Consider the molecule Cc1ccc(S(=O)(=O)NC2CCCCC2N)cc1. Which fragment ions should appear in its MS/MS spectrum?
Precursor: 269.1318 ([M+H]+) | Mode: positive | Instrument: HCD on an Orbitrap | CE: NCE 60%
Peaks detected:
major [30-100%]: m/z 56.0492 [C3H6N+] 81.0696 [C6H9+] 91.0539 [C7H7+] 98.0962 [C6H12N+] 109.0646 119.0602
moderate [5-30%]: m/z 65.0383 [C5H5+] 79.0539 [C6H7+] 155.0161 [C7H7O2S+]
minor [0-5%]: m/z 53.0383 [C4H5+] 55.0540 [C4H7+] 96.0805 [C6H10N+] 139.0212 [C7H7OS+]
